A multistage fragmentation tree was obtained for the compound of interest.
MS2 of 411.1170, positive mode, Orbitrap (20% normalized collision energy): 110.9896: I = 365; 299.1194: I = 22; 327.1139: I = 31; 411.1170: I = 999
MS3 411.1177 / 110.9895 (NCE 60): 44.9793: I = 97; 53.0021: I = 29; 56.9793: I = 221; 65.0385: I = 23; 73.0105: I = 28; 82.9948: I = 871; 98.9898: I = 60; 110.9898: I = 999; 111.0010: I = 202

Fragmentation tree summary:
C22H20FN2O3S+, minus C17H17FN2O2 gives C5H3OS+
ADDUCT: [M+H]+
FORMULA: C22H19FN2O3S
SMILES: O=C(COc1ccccc1F)Nc1ccc2c(c1)CN(C(=O)c1cccs1)CC2
